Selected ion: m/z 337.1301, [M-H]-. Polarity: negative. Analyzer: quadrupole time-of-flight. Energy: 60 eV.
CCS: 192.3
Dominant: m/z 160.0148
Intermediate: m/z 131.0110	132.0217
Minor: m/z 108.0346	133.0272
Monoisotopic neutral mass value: 338.1379
Suggest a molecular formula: C18H18N4O3
How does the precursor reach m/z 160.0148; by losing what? C11H15NO
Assigned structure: CCCNC(=O)c1cccc(C(=O)Nc2cnc3onc(C)c3c2)c1
